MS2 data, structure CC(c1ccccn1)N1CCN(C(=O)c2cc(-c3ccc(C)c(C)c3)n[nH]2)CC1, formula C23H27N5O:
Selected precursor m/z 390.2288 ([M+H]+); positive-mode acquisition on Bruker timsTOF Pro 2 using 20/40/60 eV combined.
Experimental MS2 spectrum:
78.035 66 C5H4N+
87.092 41 C4H11N2+
106.066 394 C7H8N+
144.081 104 C10H10N+
198.103 144 C12H12N3+
199.087 801 C12H11N2O+
242.130 295 C14H16N3O+
268.146 104 C16H18N3O+
285.172 163 C16H21N4O+
304.145 46
311.187 104 C18H23N4O+
390.231 999 C23H28N5O+
